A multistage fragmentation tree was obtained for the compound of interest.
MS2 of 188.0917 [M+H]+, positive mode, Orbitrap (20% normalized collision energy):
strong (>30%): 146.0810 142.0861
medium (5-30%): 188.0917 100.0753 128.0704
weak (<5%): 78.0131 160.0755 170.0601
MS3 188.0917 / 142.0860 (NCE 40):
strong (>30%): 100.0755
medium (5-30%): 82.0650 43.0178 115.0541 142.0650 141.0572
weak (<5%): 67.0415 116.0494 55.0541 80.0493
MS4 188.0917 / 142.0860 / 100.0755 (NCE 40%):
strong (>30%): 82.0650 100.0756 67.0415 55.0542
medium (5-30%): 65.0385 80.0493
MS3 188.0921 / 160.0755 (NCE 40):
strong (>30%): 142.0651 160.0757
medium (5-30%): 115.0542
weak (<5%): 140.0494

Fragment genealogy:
C8H14NO4+, minus CH2O2 gives C7H12NO2+, minus C2H2O gives C5H10NO+
Question: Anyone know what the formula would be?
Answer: C8H13NO4
Question: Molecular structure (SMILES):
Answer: CC(=O)N1CCCC(O)(C(=O)O)C1
